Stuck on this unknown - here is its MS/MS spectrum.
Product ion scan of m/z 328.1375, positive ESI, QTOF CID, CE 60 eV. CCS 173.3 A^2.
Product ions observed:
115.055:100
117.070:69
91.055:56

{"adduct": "[M+H]+", "formula": "C19H21NO2S", "smiles": "CC(C(=O)N(C)c1ccccc1)S(=O)CC=Cc1ccccc1"}
